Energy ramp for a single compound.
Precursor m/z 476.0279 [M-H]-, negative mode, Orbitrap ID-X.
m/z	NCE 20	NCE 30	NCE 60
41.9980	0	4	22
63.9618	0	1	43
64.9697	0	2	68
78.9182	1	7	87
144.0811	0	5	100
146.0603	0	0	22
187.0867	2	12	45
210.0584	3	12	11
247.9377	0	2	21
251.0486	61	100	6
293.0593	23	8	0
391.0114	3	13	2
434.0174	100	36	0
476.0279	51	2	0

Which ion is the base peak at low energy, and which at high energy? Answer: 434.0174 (C18H17BrN3O3S-) and 144.0811 (C10H10N-), respectively.
1. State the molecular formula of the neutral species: C20H20BrN3O4S
2. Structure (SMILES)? CC(=O)Nc1onc(C)c1-c1ccc(C)c(S(=O)(=O)NCc2ccc(Br)cc2)c1
3. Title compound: N-[4-(3-{[(4-BROMOPHENYL)METHYL]SULFAMOYL}-4-METHYLPHENYL)-3-METHYL-1,2-OXAZOL-5-YL]ACETAMIDE
